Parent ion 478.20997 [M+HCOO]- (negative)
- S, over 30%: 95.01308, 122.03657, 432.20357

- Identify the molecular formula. C24H27N5O3
- Looking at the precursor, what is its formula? C25H28N5O5-
- Which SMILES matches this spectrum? COc1cc(OC)cc(C(=O)Nc2ccc(-c3ccc(N4CCN(C)CC4)nn3)cc2)c1
- Which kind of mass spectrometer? Orbitrap ID-X
- Collision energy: stepped or merged NCE 15/20/60
